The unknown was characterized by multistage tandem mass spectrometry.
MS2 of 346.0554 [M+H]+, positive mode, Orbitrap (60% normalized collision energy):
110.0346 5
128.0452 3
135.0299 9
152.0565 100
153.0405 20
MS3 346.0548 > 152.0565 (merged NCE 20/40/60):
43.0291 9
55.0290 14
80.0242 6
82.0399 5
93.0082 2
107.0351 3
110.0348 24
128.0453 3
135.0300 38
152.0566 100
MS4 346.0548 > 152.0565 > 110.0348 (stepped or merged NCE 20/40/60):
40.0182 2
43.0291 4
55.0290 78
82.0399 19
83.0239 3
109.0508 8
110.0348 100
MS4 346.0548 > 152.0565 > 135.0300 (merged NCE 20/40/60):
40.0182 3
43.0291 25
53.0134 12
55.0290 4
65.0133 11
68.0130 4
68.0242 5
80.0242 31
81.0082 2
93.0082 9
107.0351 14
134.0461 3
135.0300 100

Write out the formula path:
C10H13N5O7P+ -(C5H7O6P)-> C5H6N5O+ -(CH2N2)-> C4H4N3O+
C10H13N5O7P+ -(C5H7O6P)-> C5H6N5O+ -(H3N)-> C5H3N4O+
- Chemical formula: C10H12N5O7P
- Compound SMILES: NC1=NC(=O)C2N=CN(C3OC4COP(=O)(O)OC4C3O)C2=N1
